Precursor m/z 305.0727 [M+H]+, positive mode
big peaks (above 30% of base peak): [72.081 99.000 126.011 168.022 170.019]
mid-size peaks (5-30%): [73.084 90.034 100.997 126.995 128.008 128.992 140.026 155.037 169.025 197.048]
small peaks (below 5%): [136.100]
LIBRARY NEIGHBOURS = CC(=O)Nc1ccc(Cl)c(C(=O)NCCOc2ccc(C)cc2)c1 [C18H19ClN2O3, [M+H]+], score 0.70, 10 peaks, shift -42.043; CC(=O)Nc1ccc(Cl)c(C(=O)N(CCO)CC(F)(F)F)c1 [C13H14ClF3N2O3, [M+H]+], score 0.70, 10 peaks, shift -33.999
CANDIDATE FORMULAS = C12H17ClN2O3S (+1.9 ppm), C15H13ClF4 (+4.1 ppm), C13H7F3N6 (-9.9 ppm); 67 CHNOPSFCl formulas within 10 ppm
FORMULA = C12H17ClN2O3S
FRAGMENTS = 168.022 C8H7ClNO+; 140.026 C7H7ClN+; 126.011 C6H5ClN+; 90.034 C6H4N+; 72.081 C4H10N+
SMILES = CCN(CC)S(=O)(=O)c1cc(NC(C)=O)ccc1Cl
INSTRUMENT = Bruker timsTOF Pro 2
COLLISION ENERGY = 40 eV
CCS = 160.9
